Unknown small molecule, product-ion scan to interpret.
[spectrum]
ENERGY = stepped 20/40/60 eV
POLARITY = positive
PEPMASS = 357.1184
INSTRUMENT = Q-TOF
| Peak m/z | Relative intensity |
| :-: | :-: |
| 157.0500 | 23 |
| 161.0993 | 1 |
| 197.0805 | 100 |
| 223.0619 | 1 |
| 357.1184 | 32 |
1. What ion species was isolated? [M+Na]+
2. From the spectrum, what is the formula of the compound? C16H14N8O
3. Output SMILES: O=C(NCc1nncn1-c1ccccc1)Nc1nc2ccccn2n1
4. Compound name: 3-[(4-phenyl-4H-1,2,4-triazol-3-yl)methyl]-1-{[1,2,4]triazolo[1,5-a]pyridin-2-yl}urea
